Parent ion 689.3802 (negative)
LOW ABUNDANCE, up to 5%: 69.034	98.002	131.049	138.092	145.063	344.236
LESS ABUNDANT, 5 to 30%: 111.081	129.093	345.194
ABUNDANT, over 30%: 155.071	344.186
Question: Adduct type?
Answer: [2M-H]-
Question: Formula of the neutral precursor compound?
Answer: C20H27NO4
Question: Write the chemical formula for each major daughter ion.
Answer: 344.186 C20H26NO4-, 155.071 C8H11O3-, 129.093 C7H13O2-, 111.081 C7H11O-
Question: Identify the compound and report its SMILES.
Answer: CC(C)CC(CC(=O)O)C(=O)N1CCOC2(CCc3ccccc32)C1
Question: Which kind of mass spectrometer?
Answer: Bruker timsTOF Pro 2
Question: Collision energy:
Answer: 60 eV
Question: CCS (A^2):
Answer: 262.7
